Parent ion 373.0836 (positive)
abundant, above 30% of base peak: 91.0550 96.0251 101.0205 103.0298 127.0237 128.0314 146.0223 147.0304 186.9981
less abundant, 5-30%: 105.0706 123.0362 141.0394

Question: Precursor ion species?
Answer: [M+H]+
Question: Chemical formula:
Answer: C16H15F3N2O3S
Question: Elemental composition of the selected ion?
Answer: C16H16F3N2O3S+
Question: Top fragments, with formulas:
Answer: 146.0223 C6H3F3N+
Question: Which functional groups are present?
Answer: sulfonamide, benzene ring, pyridine, morpholine, trifluoromethyl
Question: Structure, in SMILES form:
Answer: O=S(=O)(c1cccnc1C(F)(F)F)N1CCOCC1c1ccccc1
Question: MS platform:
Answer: Bruker timsTOF Pro 2
Question: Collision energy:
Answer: 60 eV
Question: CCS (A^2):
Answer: 170.0
